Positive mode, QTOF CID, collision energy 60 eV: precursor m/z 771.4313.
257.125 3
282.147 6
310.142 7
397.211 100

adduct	[2M+Na]+
formula	C21H30N2O4
fragments	310.142 C17H21NNaO3+; 282.147 C16H21NNaO2+
smiles	O=C(NC(Cc1ccccc1)C(=O)N1CCOCC1)C(O)C1CCCCC1
